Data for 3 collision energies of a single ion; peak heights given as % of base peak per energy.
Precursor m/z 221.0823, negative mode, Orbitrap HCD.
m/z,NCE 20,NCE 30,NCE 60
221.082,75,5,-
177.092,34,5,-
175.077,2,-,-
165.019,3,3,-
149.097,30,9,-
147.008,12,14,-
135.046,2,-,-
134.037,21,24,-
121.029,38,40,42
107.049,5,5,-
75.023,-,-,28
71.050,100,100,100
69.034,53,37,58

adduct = [M-H]-
fragments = 177.092 C11H13O2-, 149.097 C10H13O-, 147.008 C8H3O3-, 134.037 C8H6O2-, 71.050 C4H7O-, 69.034 C4H5O-
formula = C12H14O4
class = Benzenoids > Benzene and substituted derivatives
smiles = CCCCOC(=O)c1ccccc1C(=O)O
name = Monobutyl phthalate
